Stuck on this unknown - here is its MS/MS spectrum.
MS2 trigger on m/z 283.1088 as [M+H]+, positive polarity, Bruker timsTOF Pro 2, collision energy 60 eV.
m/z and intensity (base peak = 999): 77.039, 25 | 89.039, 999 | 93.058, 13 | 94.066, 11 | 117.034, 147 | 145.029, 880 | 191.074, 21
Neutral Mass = 282.1004
Precursor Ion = C16H15N2O3+
Fragments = 145.029 C9H5O2+, 117.034 C8H5O+, 89.039 C7H5+
Diagnostic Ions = 77.039 = phenyl
Formula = C16H14N2O3
Rdbe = 11
Groups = amide; alcohol; benzene ring; pyridine; furan
Smiles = O=C(NCc1cccc(CO)n1)c1coc2ccccc12
